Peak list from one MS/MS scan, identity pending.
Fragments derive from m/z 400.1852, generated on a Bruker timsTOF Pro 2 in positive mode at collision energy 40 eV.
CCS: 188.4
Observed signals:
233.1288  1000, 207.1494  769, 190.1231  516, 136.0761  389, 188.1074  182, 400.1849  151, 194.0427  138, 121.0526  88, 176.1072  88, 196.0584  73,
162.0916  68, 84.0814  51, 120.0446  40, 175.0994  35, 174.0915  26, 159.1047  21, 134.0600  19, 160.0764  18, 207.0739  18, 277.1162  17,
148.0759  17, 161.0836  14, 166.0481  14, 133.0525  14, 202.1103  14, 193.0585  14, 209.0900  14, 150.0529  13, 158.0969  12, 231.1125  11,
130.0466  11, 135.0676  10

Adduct [M+H]+ -> M = 400.1852 - 1.0073 = 399.1779 Da
Taking C19H24F3N3O3 from the 92 candidates at 10 ppm (+2.4 ppm error, RDBE 8).
Consistent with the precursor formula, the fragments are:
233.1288 C13H17N2O2+, loss of C6H8F3NO
207.1494 C12H19N2O+, loss of C7H6F3NO2
196.0584 C7H9F3NO2+, loss of C12H16N2O
194.0427 C7H7F3NO2+, loss of C12H18N2O
190.1231 C12H16NO+, loss of C7H9F3N2O2
188.1074 C12H14NO+, loss of C7H11F3N2O2
176.1072 C11H14NO+, loss of C8H11F3N2O2
136.0761 C8H10NO+, loss of C11H15F3N2O2
121.0526 C7H7NO+, loss of C12H18F3N2O2
Matched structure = N-{[1-(2-methoxyphenyl)pyrrolidin-3-yl]methyl}-2-oxo-6-(trifluoromethyl)piperidine-3-carboxamide, C19H24F3N3O3, COc1ccccc1N1CCC(CNC(=O)C2CCC(C(F)(F)F)NC2=O)C1
